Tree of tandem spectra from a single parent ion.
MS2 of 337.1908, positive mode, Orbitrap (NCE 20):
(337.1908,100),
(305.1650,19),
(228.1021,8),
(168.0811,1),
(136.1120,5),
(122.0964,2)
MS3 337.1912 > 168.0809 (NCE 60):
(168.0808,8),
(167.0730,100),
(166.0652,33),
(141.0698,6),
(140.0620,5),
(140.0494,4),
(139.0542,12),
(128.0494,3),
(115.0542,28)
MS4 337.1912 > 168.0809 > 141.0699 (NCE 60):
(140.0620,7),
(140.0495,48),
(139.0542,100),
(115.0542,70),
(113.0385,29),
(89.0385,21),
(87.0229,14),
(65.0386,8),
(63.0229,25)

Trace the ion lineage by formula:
C21H25N2O2+ -(C9H15NO2)-> C12H10N+ -(CHN)-> C11H9+
Precursor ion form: [M+H]+
Deduce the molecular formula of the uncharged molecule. C21H24N2O2
Identify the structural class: Plumeran-type alkaloids
NP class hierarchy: Alkaloids / Tryptophan alkaloids
Give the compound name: Tabersonine
Structure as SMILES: CCC12C=CCN3CCC4(C(=C(C(=O)OC)C1)Nc1ccccc14)C32
Most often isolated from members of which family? Apocynaceae
